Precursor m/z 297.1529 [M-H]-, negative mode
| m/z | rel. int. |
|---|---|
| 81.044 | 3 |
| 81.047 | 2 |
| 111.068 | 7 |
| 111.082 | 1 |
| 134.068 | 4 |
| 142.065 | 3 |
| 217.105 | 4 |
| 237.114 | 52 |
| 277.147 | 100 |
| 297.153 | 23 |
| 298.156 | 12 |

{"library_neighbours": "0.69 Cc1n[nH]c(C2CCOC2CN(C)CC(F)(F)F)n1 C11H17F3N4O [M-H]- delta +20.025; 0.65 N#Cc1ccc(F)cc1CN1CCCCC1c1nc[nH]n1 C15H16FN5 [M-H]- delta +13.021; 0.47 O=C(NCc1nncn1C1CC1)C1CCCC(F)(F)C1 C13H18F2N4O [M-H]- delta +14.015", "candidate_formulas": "C14H20F2N4O (-1.1 ppm), C9H26N6OS2 (-2.6 ppm), C12H26O8 (-8.7 ppm); 24 CHNOPSFCl formulas within 10 ppm", "formula": "C14H20F2N4O", "smiles": "Cc1nnc(CNC(=O)C2CCC(F)(F)CC2)n1C1CC1", "name": "N-[(4-cyclopropyl-5-methyl-4H-1,2,4-triazol-3-yl)methyl]-4,4-difluorocyclohexane-1-carboxamide", "instrument": "Bruker timsTOF Pro 2", "collision_energy": "stepped 20/40/60 eV", "ccs": "170.3"}
